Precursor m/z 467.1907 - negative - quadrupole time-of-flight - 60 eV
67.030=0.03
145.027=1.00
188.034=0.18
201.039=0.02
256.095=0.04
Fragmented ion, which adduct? [M+HCOO]-. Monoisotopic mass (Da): 422.1930. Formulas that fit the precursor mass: C21H25F3N4O2 (-1.1 ppm), C17H21F3N10 (+5.3 ppm), C17H33ClF2O7 (+10.0 ppm); 134 CHNOPSFCl formulas within 10 ppm. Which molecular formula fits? C21H25F3N4O2. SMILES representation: n1cccn1CC(C)CNC(=O)C1CCN(C(=O)c2ccc(C(F)(F)F)cc2)CC1.
